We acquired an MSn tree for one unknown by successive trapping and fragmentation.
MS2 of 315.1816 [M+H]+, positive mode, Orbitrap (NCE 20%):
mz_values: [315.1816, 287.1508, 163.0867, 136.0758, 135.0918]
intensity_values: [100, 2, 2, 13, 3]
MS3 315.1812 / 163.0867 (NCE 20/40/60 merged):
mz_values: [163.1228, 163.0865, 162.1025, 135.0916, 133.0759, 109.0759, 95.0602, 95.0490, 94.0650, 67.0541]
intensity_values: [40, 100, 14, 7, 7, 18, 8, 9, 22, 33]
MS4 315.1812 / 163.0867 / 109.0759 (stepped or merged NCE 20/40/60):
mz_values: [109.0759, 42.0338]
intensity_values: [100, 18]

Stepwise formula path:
C17H23N4O2+, minus C8H12N2O gives C9H11N2O+, minus C3H2O gives C6H9N2+
- Predicted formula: C17H22N4O2
- Please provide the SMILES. CCOc1ncccc1CNC(=O)C1CCc2nc(C)[nH]c2C1
